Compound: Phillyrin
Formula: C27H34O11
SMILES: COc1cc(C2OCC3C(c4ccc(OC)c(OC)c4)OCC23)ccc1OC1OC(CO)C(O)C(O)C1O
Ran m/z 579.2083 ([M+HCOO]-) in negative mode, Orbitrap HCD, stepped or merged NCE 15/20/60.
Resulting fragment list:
mz;intensity
44.9978;0.668
356.1263;0.491
371.1488;1.000
579.2078;0.738
